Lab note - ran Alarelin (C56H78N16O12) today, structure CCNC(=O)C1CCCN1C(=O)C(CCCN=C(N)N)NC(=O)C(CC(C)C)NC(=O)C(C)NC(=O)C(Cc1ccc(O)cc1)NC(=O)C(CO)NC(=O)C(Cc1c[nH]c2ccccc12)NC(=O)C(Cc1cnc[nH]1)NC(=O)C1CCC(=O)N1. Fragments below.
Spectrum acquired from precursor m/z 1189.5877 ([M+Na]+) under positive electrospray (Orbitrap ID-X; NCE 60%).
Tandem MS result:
high: 70.065, 130.065, 136.076, 159.092. mid: 91.054, 112.087.
